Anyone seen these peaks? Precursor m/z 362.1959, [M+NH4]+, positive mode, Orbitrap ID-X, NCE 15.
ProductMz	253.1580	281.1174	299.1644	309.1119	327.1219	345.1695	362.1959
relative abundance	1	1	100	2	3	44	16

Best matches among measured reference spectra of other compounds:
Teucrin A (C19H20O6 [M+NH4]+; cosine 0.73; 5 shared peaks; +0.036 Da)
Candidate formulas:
C20H24O5 (-0.9 ppm), C12H28N2O7S (+1.0 ppm), C13H21FN6O4 (+3.6 ppm), C9H26ClN8O2P (+4.6 ppm), C21H20N4O (-4.8 ppm); 28 CHNOPSFCl formulas within 5 ppm
Give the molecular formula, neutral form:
C20H24O5
Which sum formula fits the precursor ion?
C20H28NO5+
Label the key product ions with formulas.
345.1695 C20H25O5+, 299.1644 C19H23O3+
Any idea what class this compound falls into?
Delta valerolactones
Biosynthetic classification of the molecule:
Terpenoids / Diterpenoids / Halimane diterpenoids
Which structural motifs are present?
lactone, furan
Which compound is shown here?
Isochiliolide lactone
Please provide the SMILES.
CC1CCC2(C)C3(C)CCC2(OC3=O)C12CC(c1ccoc1)OC2=O
Predominant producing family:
Asteraceae
